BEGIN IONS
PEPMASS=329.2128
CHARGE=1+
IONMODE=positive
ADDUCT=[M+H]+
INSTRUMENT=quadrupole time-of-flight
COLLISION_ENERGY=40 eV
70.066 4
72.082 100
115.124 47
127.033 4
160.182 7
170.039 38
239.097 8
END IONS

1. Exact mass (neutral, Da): 328.2045
2. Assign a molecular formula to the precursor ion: C14H29N6OS+
3. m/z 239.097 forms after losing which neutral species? C4H14N2
4. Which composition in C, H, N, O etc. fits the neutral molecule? C14H28N6OS
5. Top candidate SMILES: N(C)(C)CCN(CCN(C)C)C(=O)Nc1nnc(C(C)C)s1
